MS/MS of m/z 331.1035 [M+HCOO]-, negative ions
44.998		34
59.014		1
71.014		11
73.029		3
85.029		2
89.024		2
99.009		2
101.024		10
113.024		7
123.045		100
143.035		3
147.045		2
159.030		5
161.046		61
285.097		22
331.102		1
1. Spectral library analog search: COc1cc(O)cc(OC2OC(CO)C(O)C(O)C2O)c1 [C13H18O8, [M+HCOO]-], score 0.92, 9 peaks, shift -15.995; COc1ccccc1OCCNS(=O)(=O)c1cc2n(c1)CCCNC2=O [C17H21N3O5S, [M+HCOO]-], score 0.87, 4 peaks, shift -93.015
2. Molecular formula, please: C13H18O7
3. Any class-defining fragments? 113.024 = hexuronic-acid or hexose ring fragment
4. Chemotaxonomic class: Organic oxygen compounds > Organooxygen compounds > Carbohydrates and carbohydrate conjugates
5. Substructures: phenol, alcohol, glycoside, benzene ring
6. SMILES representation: c1(C)cc(O)cc(OC2OC(CO)C(O)C(O)C2O)c1
7. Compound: Orcinol glucoside
8. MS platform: Orbitrap ID-X
9. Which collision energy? NCE 20%
